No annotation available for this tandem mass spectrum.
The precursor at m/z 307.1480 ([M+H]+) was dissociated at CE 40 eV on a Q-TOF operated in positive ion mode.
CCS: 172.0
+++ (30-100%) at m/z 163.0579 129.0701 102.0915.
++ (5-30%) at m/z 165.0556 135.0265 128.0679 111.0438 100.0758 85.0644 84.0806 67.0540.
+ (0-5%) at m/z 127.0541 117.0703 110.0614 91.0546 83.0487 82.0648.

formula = C16H22N2O2S
smiles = O=C(NCC1SCCc2ccccc21)N1CCCC1CO
